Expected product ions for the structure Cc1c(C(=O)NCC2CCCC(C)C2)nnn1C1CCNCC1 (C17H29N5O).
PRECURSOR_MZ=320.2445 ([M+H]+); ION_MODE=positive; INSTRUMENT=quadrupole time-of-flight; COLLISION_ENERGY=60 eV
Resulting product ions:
67.054: 15.5 C5H7+
69.070: 14.2 C5H9+
77.038: 18.0
80.050: 42.2 C5H6N+
82.065: 95.2 C5H8N+
83.061: 10.4
84.045: 28.5 C4H6NO+
84.081: 100.0 C5H10N+
91.054: 11.5 C7H7+
93.057: 35.3 C6H7N+
94.065: 25.2 C6H8N+
96.081: 14.3 C6H10N+
97.076: 12.5
100.075: 22.4 C5H10NO+
106.065: 13.2 C7H8N+
107.073: 21.1 C7H9N+
108.081: 69.7 C7H10N+
109.077: 11.9
124.076: 13.4 C7H10NO+
136.076: 63.1 C8H10NO+
Collision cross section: 196.9
